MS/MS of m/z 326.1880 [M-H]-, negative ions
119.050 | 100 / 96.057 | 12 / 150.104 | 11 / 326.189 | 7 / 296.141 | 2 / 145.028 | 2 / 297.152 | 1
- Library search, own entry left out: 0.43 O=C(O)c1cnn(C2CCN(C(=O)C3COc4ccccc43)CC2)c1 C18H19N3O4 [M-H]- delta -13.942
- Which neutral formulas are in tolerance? C19H25N3O2 (+1.8 ppm), C16H29ClF3N (+3.7 ppm), C12H30FN5S2 (+8.0 ppm), C16H29N3O2S (-8.5 ppm), C13H30ClN3O4 (+8.5 ppm); 27 CHNOPSFCl formulas within 10 ppm
- Formula: C19H25N3O2
- Structure, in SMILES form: CCOc1ccc(CCC(=O)Nc2c(C)cnn2CC2CC2)cc1
- Instrument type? Bruker timsTOF Pro 2
- Energy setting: 40 eV
- Collision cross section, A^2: 187.8
